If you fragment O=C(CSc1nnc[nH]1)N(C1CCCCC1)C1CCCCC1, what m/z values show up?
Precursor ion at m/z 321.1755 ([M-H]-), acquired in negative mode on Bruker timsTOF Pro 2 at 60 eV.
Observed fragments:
mass,norm. int.,label
98.990,1.000,
111.999,0.501,C3H2N3S-
70.983,0.292,
139.993,0.114,C4H2N3OS-
112.982,0.050,
84.986,0.049,C2HN2S-
CCS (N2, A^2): 178.5
